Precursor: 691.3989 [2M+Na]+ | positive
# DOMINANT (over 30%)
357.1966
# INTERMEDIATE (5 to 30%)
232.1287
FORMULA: C19H27FN2O2
INSTRUMENT: Bruker timsTOF Pro 2
COLLISION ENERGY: 60 eV
CCS: 269.0
